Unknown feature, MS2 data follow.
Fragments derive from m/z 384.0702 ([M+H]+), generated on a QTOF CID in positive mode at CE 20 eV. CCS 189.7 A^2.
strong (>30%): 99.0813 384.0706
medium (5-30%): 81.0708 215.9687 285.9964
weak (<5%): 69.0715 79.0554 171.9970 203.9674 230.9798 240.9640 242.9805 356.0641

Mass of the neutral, [M+H]+ basis: 384.0702 - 1.0073 = 383.0629 Da
165 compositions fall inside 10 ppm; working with C15H15ClFN5O2S (+2.7 ppm; RDBE 10).
Annotated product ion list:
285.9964 C9H6ClFN5OS+, loss of C6H10O
215.9687 C8H4ClFNOS+, loss of C7H12N4O
99.0813 C6H11O+, loss of C9H5ClFN5OS
81.0708 C6H9+, loss of C9H7ClFN5O2S
Structural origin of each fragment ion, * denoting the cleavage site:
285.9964 *n1nnnc1CSc1nc2cc(F)cc(Cl)c2o1
215.9687 *CSc1nc2cc(F)cc(Cl)c2o1
99.0813 *CC1CCOCC1
Result: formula C15H15ClFN5O2S, SMILES Fc1cc(Cl)c2oc(SCc3nnnn3CC3CCOCC3)nc2c1
